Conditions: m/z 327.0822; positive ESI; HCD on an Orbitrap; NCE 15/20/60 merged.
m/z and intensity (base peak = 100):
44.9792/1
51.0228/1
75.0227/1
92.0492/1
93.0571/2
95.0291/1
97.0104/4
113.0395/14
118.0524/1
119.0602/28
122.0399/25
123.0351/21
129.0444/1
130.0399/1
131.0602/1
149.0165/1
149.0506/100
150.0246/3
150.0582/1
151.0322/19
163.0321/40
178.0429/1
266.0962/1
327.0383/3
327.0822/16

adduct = [M+H]+
neutral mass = 326.0750
precursor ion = C15H12FN6S+
fragments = 163.0321 C8H7N2S+, 151.0322 C7H7N2S+, 119.0602 C7H7N2+
formula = C15H11FN6S
rdbe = 13
groups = thioether; benzene ring; imidazole; aryl fluoride
smiles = Fc1ccc(-n2nnnc2CSc2nc3ccccc3[nH]2)cc1
